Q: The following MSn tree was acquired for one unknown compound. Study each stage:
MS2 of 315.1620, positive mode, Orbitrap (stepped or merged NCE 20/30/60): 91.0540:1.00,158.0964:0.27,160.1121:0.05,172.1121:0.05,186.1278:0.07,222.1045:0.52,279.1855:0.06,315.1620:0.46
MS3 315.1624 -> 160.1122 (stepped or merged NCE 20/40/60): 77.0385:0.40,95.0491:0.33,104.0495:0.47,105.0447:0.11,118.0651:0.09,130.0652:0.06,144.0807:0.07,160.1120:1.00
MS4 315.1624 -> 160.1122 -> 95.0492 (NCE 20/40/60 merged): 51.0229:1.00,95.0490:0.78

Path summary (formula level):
C19H24ClN2+ -(C8H10ClN)-> C11H14N+
adduct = [M+H]+
formula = C19H23ClN2
smiles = ClC1(CNc2ccccc2)CCN(Cc2ccccc2)CC1
